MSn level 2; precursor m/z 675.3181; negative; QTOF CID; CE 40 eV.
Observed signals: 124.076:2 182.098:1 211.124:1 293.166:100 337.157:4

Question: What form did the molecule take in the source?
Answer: [2M-H]-
Question: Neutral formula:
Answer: C20H22N2O3
Question: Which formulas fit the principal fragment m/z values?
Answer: 337.157 C20H21N2O3-; 293.166 C19H21N2O-
Question: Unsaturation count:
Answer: 11
Question: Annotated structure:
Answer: O=C(O)C1(C(=O)N2CCC(c3ccnc4ccccc34)CC2)CCC1
